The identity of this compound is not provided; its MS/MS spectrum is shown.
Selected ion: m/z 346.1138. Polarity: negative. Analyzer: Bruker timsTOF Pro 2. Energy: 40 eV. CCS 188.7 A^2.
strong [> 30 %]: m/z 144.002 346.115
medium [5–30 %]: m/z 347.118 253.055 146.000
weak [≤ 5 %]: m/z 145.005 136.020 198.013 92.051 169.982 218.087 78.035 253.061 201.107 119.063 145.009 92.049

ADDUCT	[M-H]-
FORMULA	C18H19ClFN3O
SMILES	O=C(Nc1ccc(F)c(Cl)c1)C1CCN(Cc2ccncc2)CC1
